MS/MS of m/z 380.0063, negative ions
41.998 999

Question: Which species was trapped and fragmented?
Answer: [M-H]-
Question: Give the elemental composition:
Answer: C16H12FNO5S2
Question: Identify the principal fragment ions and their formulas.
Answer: 41.998 CNO-
Question: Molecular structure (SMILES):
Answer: CS(=O)(=O)c1ccc(C2=C(c3ccc(F)cc3)C(=O)NS2(=O)=O)cc1
Question: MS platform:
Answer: Orbitrap ID-X
Question: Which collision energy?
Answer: NCE 60%
